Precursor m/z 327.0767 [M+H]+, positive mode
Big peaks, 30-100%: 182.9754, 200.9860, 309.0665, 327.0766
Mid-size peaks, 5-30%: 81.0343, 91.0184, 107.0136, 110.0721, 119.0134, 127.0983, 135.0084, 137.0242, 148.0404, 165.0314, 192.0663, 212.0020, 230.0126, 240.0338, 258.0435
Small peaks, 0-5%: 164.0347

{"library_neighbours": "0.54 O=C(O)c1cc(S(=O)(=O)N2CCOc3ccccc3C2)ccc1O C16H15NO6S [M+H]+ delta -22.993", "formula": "C12H14N4O5S", "groups": "carboxylic acid, phenol, sulfonamide, benzene ring", "smiles": "O=C(O)c1cc(S(=O)(=O)NCCCn2cncn2)ccc1O", "name": "2-hydroxy-5-{[3-(1H-1,2,4-triazol-1-yl)propyl]sulfamoyl}benzoic acid", "instrument": "Bruker timsTOF Pro 2", "collision_energy": "20/40/60 eV combined", "ccs": "171.5"}
